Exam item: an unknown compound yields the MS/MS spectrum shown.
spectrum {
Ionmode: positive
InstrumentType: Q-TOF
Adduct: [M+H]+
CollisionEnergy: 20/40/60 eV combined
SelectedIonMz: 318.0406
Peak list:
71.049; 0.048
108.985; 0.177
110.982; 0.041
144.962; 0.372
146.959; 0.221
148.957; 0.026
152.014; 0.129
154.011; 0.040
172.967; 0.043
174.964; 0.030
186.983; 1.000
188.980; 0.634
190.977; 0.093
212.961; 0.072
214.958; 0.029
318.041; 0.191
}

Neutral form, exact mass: 317.0334. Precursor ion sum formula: C12H14Cl2N3O3+. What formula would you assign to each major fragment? 212.961 C8H3Cl2N2O+; 186.983 C7H5Cl2N2+; 144.962 C6H3Cl2+; 108.985 C6H2Cl+; 71.049 C4H7O+. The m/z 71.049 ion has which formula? C4H7O+. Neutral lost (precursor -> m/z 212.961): C4H11NO2. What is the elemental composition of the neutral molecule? C12H13Cl2N3O3. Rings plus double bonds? 7. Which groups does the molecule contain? alcohol; methoxy; benzene ring; aryl chloride. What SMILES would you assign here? COCC(O)CNc1nc(-c2cc(Cl)cc(Cl)c2)no1. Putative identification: 1-{[3-(3,5-dichlorophenyl)-1,2,4-oxadiazol-5-yl]amino}-3-methoxypropan-2-ol.
